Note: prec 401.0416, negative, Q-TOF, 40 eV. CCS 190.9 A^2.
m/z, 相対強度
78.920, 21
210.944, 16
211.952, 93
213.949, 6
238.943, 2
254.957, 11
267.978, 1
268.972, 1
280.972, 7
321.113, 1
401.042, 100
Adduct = [M-H]-
Neutral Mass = 402.0492
Precursor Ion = C18H15BrFN4O-
Fragments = 254.957 C9H5BrFN2O-, 211.952 C8H4BrFN-, 210.944 C8H3BrFN-, 78.920 Br-
Diagnostic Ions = 78.920 = bromide
Formula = C18H16BrFN4O
Rdbe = 12
Groups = amide; benzene ring; indole; piperidine; aryl fluoride; aryl bromide
Smiles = O=C(c1cc2c(F)cc(Br)cc2[nH]1)N1CCC(c2cnccn2)CC1
